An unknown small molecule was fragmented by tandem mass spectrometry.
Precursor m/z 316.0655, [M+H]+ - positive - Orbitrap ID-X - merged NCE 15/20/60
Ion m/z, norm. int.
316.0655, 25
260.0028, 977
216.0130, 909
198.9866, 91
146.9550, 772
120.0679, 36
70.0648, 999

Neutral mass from [M+H]+: 316.0655 - 1.0073 = 315.0582 Da.
The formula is C12H18BrN3O2 (0.0 ppm, RDBE 5).
Annotated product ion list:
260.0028 C8H11BrN3O2+, loss of butene (C4H8)
216.0130 C7H11BrN3+, loss of a Boc group, as isobutene + CO2 (C5H8O2)
198.9866 C7H8BrN2+, loss of C5H11NO2
146.9550 C3H4BrN2+, loss of C9H15NO2
120.0679 C7H8N2+, loss of C5H11BrNO2
70.0648 C4H8N+, loss of C8H11BrN2O2; pyrrolinium (proline/pyrrolidine immonium)
Fragment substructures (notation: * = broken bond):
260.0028 *OC(=O)N1CCCC1c1ncc(Br)[nH]1
216.0130 *N1CCCC1c1ncc(Br)[nH]1
198.9866 *CCCC(*)c1ncc(Br)[nH]1
146.9550 *c1ncc(Br)[nH]1
Compound: CC(C)(C)OC(=O)N1CCCC1c1ncc(Br)[nH]1; Formula: C12H18BrN3O2
